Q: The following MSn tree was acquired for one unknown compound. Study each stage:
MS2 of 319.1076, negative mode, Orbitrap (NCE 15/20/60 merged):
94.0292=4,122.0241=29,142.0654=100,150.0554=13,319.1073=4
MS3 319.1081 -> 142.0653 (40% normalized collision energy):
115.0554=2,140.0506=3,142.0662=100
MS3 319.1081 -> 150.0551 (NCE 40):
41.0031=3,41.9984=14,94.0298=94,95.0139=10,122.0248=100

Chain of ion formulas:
C19H15N2O3- -(C9H7NO3)-> C10H8N-
C19H15N2O3- -(C11H7NO)-> C8H8NO2-
Determine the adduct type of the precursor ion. [M-H]-. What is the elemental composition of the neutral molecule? C19H16N2O3. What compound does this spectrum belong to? N-(2,3-dihydro-1,4-benzodioxin-6-yl)-N'-(1-naphthyl)urea. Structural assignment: O=C(Nc1ccc2c(c1)OCCO2)Nc1cccc2ccccc12.
